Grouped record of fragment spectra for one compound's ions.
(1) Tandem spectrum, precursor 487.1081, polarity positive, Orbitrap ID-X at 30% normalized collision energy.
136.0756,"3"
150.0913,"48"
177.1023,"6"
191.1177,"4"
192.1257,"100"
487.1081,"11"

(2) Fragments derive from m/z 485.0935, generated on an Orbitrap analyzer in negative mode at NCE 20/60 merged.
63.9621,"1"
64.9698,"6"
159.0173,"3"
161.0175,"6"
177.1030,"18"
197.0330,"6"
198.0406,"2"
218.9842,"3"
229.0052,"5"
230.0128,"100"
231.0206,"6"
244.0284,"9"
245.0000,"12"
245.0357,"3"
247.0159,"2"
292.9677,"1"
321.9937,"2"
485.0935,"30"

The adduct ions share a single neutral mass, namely 486.1008 from 487.1081 as [M+H]+, 486.1008 from 485.0935 as [M-H]-.
{"formula": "C20H21F3N4O3S2", "fragments": "from the [M+H]+ precursor, 192.1257 C11H16N2O+, 191.1177 C11H15N2O+, 177.1023 C10H13N2O+, 150.0913 C9H12NO+", "name": "1-(3-METHOXYPHENYL)-4-({2-METHYL-5-[5-(TRIFLUOROMETHYL)-1H-PYRAZOL-3-YL]THIOPHEN-3-YL}SULFONYL)PIPERAZINE", "smiles": "C(F)(F)(F)c1cc(-c2cc(S(=O)(=O)N3CCN(c4cccc(OC)c4)CC3)c(C)s2)n[nH]1"}
